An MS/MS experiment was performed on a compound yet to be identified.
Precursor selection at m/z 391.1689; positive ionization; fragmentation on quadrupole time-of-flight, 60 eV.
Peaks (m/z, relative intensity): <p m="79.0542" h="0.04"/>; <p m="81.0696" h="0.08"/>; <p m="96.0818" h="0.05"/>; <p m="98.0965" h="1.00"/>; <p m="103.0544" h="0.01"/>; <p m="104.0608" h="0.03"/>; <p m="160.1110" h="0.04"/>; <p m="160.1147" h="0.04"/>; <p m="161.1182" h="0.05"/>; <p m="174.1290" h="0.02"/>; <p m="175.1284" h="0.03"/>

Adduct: [M+H-CH3OH]+
Formula: C21H30N2O5S
Smiles: COC(=O)C1(NC(=O)CCc2ccc(S(=O)(=O)N3CCCC3)cc2)CCCCC1
